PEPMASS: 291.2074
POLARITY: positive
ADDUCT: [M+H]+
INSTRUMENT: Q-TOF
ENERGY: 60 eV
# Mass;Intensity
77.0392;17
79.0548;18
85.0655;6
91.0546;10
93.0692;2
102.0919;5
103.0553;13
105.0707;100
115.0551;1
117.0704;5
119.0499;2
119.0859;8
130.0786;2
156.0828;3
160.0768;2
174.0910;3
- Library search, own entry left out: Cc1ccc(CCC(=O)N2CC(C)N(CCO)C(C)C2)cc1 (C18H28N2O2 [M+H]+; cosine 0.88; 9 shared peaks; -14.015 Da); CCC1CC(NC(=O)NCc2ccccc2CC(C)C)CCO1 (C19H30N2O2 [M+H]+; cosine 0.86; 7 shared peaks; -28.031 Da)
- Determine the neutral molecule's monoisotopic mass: 290.1994
- Top-ranked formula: C17H26N2O2
- Identify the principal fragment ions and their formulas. 119.0859 C9H11+; 91.0546 C7H7+; 85.0655 C5H9O+; 79.0548 C6H7+; 77.0392 C6H5+
- Diagnostic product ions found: 77.0392 = phenyl
- Translate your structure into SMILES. Cc1ccc(C(C)(C)CNC(=O)NC2CCOCC2)cc1
